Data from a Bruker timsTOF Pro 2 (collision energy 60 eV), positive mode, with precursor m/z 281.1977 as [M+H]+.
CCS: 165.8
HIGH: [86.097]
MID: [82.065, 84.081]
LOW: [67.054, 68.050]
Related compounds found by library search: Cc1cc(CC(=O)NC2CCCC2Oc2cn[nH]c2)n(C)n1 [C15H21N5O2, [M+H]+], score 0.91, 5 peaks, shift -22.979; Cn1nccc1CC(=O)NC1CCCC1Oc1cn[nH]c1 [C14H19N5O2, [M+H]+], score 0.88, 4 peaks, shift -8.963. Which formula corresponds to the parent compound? C14H24N4O2. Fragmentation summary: 86.097 C5H12N+, 84.081 C5H10N+, 82.065 C5H8N+, 68.050 C4H6N+. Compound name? 3-[(diethylamino)methyl]-N-(3-methyl-1,2-oxazol-4-yl)pyrrolidine-1-carboxamide. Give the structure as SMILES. CCN(CC)CC1CCN(C(=O)Nc2conc2C)C1.
